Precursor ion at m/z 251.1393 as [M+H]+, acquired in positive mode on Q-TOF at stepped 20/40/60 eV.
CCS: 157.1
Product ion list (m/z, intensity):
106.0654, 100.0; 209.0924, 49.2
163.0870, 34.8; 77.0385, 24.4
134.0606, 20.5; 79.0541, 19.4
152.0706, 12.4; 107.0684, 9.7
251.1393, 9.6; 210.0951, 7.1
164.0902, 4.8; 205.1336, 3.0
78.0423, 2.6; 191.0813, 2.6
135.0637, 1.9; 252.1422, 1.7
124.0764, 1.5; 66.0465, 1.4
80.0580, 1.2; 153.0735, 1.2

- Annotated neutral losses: C3H6 (propene) to 209.0924
- Which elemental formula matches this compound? C13H18N2O3
- Proposed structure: CCc1ccnc(C(=O)N(CC(=O)O)C(C)C)c1
